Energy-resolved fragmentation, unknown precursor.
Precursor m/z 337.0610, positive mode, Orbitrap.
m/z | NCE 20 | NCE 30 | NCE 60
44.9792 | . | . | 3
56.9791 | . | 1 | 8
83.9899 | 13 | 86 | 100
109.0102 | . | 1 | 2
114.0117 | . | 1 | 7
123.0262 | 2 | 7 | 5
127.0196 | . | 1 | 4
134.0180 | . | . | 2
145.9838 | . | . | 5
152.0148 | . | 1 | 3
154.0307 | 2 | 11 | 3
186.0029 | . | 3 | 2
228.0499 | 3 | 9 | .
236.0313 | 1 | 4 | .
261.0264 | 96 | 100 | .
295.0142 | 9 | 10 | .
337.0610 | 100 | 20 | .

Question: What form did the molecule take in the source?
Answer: [M+H]+
Question: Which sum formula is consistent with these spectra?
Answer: C14H16N4S3
Question: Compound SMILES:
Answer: CC(C)SCc1nnc2sc(CSc3ccccc3)nn12
